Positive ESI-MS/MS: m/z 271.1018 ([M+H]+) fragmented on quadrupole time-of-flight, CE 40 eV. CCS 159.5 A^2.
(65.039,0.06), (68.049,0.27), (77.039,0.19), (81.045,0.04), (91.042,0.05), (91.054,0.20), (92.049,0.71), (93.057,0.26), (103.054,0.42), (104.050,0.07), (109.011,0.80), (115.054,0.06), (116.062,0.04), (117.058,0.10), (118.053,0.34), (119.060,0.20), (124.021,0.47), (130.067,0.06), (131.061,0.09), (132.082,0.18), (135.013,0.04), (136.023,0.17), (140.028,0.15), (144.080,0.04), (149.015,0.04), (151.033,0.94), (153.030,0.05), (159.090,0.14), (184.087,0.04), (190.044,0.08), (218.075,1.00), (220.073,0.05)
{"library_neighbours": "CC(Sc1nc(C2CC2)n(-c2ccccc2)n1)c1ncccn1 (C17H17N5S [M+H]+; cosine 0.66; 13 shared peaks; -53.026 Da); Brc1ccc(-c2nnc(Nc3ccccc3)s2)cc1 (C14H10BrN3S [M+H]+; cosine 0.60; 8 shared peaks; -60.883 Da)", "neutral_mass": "270.0939", "candidate_formulas": "C8H13F3N4O3 (+2.0 ppm), C14H14N4S (+2.2 ppm), C10H22O4S2 (-5.3 ppm), C10H20ClFN2OS (-8.8 ppm); 25 CHNOPSFCl formulas within 10 ppm", "formula": "C14H14N4S", "precursor_ion": "C14H15N4S+", "smiles": "c1ccccc1-n1nc(SCCC#N)nc1C1CC1"}
